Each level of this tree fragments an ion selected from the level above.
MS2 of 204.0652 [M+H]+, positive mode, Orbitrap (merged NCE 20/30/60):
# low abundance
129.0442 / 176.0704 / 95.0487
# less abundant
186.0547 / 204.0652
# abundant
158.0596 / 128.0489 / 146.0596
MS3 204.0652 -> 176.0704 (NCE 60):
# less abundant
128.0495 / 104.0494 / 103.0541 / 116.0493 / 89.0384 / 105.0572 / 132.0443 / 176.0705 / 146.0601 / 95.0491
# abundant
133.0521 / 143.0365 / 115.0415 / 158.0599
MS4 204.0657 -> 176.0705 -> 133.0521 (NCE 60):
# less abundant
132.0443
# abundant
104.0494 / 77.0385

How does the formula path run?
C11H10NO3+ -(CO)-> C10H10NO2+ -(C2H3O)-> C8H7NO+
Chemical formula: C11H9NO3
Output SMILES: O=C(O)Cn1ccc2ccccc2c1=O
Compound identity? 2-(1-OXOISOQUINOLIN-2(1H)-YL)ACETIC ACID
